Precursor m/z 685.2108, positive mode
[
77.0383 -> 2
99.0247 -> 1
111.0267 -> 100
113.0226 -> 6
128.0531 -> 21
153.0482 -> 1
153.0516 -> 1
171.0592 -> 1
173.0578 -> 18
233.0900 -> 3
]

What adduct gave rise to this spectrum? [2M+H]+
Which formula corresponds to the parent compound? C16H17F3N2OS
Which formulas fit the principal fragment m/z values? 128.0531 C6H10NS+; 111.0267 C6H7S+
Functional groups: urea, benzene ring, thiophene, trifluoromethyl
Proposed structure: CC(NC(=O)NCCc1cccs1)c1cccc(C(F)(F)F)c1
MS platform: Bruker timsTOF Pro 2
CE: 60 eV
Collision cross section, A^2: 248.0
